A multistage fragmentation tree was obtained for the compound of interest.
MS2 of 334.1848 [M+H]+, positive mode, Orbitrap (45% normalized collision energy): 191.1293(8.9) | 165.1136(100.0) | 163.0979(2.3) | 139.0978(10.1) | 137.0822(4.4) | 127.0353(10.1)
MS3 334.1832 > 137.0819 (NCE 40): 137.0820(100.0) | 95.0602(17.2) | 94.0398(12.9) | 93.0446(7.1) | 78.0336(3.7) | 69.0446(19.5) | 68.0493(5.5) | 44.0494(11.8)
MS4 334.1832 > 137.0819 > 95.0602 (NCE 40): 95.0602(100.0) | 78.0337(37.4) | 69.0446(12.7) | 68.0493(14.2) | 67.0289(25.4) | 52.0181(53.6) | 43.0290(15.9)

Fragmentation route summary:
C17H22F2N5+ -(C11H13F2N)-> C6H9N4+ -(CH2N2)-> C5H7N2+
Formula	C17H21F2N5
Smiles	CCNc1ccnc(N2CCN(Cc3ccc(F)c(F)c3)CC2)n1
